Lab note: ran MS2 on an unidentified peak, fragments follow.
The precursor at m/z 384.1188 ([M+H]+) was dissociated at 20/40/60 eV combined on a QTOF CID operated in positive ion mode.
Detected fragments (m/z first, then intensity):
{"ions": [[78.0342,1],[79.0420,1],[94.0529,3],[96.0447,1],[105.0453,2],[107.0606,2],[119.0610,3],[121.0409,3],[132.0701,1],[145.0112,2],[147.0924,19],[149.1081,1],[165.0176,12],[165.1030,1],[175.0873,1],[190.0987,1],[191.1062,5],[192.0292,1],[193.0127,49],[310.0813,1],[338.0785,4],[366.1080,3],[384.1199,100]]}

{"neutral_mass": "383.1104", "precursor_ion": "C20H19FN3O2S+", "fragments": "338.0785 C18H13FN3OS+; 193.0127 C10H6FOS+; 165.0176 C9H6FS+", "formula": "C20H18FN3O2S", "rdbe": "13", "groups": "amide, lactam, benzene ring, pyridine, thiophene, aryl fluoride", "smiles": "Cc1c(C(=O)NC2CCCN(c3cccnc3)C2=O)sc2cccc(F)c12"}
